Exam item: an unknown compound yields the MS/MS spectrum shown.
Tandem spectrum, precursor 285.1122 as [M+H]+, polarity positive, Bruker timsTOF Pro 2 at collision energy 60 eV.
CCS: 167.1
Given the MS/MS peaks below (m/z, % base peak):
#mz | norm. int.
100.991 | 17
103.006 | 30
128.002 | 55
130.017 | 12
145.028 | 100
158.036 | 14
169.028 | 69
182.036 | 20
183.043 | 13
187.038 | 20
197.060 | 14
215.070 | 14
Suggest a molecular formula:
C12H17ClN4O2
Give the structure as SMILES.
Clc1cnc(NC2CCOC2)nc1NC1CCOC1
